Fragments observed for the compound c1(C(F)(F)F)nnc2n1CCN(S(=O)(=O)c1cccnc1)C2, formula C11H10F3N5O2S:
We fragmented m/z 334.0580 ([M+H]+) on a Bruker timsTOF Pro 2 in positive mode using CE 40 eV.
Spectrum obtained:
191.055 999 C6H6F3N4+
138.028 221 C3H3F3N3+
164.042 109
118.021 92 C3H2F2N3+
150.028 91 C4H3F3N3+
165.051 72
78.034 66 C5H4N+
151.035 62
144.037 42 C5H4F2N3+
144.011 38 C5H6NO2S+
177.039 31 C5H4F3N4+
334.057 25 C11H11F3N5O2S+
Collision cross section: 164.9
